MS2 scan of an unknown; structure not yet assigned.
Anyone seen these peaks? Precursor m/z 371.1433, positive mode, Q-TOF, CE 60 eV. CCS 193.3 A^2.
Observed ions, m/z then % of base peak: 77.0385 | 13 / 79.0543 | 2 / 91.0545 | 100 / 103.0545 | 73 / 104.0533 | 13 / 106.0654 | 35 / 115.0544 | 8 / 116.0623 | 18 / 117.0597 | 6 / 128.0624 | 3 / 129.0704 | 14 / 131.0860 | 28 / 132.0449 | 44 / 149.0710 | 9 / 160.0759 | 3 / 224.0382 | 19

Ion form [M+H]+; neutral M computed as 371.1433 - 1.0073 = 370.1360.
Mass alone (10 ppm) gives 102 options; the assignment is C20H22N2O3S, error +2.5 ppm, RDBE 11.
Working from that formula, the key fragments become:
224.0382 C10H10NO3S+, loss of C10H13N
132.0449 C8H6NO+, loss of C12H17NO2S
131.0860 C10H11+, loss of C10H12N2O3S
129.0704 C10H9+, loss of C10H14N2O3S
116.0623 C9H8+, loss of C11H15N2O3S
106.0654 C7H8N+, loss of C13H15NO3S
103.0545 C8H7+, loss of C12H16N2O3S
91.0545 C7H7+, loss of C13H16N2O3S
77.0385 C6H5+, loss of C14H18N2O3S; phenyl
Explained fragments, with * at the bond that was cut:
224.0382 *C(=O)c1ccc(N2CCCS2(=O)=O)cc1
131.0860 *C1(c2ccccc2)CCC1
129.0704 *C1(c2ccccc2)CCC1
77.0385 *c1ccccc1
The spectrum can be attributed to 4-(1,1-dioxo-1lambda6,2-thiazolidin-2-yl)-N-(1-phenylcyclobutyl)benzamide, C20H22N2O3S, O=C(NC1(c2ccccc2)CCC1)c1ccc(N2CCCS2(=O)=O)cc1.
Heads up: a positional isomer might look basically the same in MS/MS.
